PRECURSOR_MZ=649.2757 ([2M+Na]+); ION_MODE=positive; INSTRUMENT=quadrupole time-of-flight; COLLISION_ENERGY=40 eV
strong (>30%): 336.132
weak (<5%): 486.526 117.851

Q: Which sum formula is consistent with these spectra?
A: C17H19N3O3
Q: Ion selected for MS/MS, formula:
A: C34H38N6NaO6+
